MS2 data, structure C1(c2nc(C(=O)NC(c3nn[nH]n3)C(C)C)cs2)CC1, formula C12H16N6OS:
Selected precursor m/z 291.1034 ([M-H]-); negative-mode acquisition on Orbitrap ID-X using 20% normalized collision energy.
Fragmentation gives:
Less abundant: 42.0093; 167.0278
Abundant: 291.1027
